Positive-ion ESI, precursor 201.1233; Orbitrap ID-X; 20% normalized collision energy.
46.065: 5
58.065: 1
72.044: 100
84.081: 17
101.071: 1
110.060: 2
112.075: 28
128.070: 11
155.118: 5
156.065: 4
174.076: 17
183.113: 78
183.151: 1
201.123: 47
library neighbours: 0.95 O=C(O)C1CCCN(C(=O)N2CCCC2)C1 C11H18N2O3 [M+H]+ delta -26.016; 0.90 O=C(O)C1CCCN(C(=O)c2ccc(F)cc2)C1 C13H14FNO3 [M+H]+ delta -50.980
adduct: [M+H]+
formula: C9H16N2O3
fragments: 183.113 C9H15N2O2+; 128.070 C6H10NO2+; 112.075 C6H10NO+; 84.081 C5H10N+; 72.044 C3H6NO+
diagnostic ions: 84.081 = tetrahydropyridinium (piperidine type)
smiles: CN(C)C(=O)N1CCCC(C(=O)O)C1
